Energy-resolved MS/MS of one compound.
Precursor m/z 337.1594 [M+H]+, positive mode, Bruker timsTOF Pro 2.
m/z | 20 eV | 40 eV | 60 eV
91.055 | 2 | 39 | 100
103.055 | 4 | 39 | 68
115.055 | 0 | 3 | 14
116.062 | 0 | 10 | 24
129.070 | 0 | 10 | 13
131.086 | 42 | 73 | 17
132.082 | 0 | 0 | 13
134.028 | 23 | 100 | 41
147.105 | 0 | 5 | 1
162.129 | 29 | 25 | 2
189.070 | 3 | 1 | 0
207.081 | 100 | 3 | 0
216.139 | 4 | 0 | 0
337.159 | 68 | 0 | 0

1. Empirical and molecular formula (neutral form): C17H24N2O3S
2. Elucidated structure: CN(CC1(c2ccccc2)CC1)C(=O)CCN1CCCS1(=O)=O
3. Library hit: 3-(1,1-dioxo-1lambda6,2-thiazolidin-2-yl)-N-methyl-N-[(1-phenylcyclopropyl)methyl]propanamide
